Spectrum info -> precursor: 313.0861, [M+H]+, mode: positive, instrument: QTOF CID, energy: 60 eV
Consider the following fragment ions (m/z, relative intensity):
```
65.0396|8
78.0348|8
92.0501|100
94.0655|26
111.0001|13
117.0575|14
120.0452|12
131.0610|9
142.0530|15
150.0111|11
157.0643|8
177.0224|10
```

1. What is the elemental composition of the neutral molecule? C16H13ClN4O
2. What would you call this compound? N-[1-(2-chlorophenyl)-1H-pyrazol-3-yl]-2-methylpyridine-3-carboxamide
3. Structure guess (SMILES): c1cn(-c2ccccc2Cl)nc1NC(=O)c1cccnc1C
